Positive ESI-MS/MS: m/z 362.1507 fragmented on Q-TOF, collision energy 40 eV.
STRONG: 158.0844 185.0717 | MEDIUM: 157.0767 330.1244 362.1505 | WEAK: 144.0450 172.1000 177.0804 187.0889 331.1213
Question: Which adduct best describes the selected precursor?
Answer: [M+H]+
Question: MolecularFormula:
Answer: C21H19N3O3
Question: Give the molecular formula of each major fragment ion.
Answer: 185.0717 C11H9N2O+; 158.0844 C10H10N2+; 157.0767 C10H9N2+
Question: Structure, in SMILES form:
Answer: COC(=O)c1ccc2c(c1)CCN2C(=O)c1ccc2nc(C)c(C)nc2c1
